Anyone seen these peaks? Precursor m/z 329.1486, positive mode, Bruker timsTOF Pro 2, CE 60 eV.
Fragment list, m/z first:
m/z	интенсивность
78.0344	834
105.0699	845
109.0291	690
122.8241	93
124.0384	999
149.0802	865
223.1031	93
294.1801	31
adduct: [M+H]+
fragments: 124.0384 C6H6NO2+, 109.0291 C6H5O2+, 105.0699 C8H9+, 78.0344 C5H4N+
formula: C18H20N2O4
rdbe: 10
smiles: CCOc1ccc2c(c1)CCN(C(=O)c1c[nH]c(=O)cc1OC)C2
